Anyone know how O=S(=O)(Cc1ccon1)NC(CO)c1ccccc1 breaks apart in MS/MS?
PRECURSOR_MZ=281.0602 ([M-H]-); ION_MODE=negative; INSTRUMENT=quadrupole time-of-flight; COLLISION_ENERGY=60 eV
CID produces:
63.963=1.000 (O2S-) | 64.971=0.675 (HO2S-) | 68.014=0.491 (C3H2NO-) |
82.031=0.158 (C4H4NO-)
